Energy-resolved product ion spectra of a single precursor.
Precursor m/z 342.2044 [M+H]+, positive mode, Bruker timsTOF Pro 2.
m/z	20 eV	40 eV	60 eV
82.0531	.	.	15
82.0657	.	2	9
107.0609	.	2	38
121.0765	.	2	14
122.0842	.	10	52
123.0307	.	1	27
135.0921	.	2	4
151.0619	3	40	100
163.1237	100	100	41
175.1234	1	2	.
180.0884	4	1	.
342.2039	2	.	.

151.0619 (C6H7N4O+) becomes the base peak at high energy, while 163.1237 (C10H15N2+) holds that role at low energy.
Fragments	163.1237 C10H15N2+; 151.0619 C6H7N4O+; 123.0307 C4H3N4O+; 122.0842 C7H10N2+; 121.0765 C7H9N2+; 107.0609 C6H7N2+; 82.0531 C4H6N2+
Formula	C17H23N7O
Smiles	c1(C2N(C(=O)c3nc4n(n3)CCCN4)CC2(C)C)nccn1C1CC1
